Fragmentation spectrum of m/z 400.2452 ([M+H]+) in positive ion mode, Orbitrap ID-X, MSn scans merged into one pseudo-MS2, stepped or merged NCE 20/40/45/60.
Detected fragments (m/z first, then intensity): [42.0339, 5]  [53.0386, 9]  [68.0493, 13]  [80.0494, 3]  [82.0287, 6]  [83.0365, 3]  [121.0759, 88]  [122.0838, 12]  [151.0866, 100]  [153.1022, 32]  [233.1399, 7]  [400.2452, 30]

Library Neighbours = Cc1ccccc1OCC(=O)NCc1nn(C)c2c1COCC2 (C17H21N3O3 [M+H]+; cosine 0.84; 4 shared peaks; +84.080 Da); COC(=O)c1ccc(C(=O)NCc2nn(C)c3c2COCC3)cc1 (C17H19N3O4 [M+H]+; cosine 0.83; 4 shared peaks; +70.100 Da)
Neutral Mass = 399.2383
Candidate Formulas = C20H29N7O2 (-0.9 ppm), C18H39FNO3PS (+1.7 ppm), C17H30FN7O3 (-3.7 ppm); 26 CHNOPSFCl formulas within 5 ppm
Formula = C20H29N7O2
Precursor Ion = C20H30N7O2+
Fragments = 153.1022 C8H13N2O+, 151.0866 C8H11N2O+, 121.0759 C7H9N2+
Rdbe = 10
Groups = amide, secondary amine, pyrrolidine, pyrazole, pyrimidine
Smiles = CNC(=O)c1nc(C)c(C)c(N2CCC(NCc3nn(C)c4c3COCC4)C2)n1
